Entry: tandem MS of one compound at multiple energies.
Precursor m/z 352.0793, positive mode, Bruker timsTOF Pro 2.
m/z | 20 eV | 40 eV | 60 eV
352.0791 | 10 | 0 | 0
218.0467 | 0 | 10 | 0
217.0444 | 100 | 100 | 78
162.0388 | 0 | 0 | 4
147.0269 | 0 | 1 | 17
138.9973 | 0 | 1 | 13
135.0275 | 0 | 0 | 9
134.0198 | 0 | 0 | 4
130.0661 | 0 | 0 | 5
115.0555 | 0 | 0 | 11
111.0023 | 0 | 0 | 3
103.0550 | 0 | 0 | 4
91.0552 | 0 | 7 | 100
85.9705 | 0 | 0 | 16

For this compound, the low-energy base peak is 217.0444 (C11H9N2OS+) and the high-energy base peak is 91.0552 (C7H7+).
Determine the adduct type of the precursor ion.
[M+H]+
Empirical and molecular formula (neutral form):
C15H17N3O3S2
Which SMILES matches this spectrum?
O=C(Nc1ncc(Cc2ccccc2)s1)N1CCS(=O)(=O)CC1
